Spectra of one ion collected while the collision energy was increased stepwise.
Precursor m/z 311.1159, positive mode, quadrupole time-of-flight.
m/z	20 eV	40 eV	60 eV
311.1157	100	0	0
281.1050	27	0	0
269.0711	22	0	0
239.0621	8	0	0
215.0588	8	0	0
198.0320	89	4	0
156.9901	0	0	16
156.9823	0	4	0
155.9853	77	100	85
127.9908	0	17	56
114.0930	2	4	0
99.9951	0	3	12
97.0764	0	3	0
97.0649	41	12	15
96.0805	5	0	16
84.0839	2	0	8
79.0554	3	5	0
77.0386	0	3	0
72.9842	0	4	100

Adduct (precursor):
[M+H-CH3OH]+
Proposed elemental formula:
C16H23ClN2O4
Top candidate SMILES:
COC1(CNC(=O)c2cnc(OC(C)C)c(Cl)c2)CCOCC1
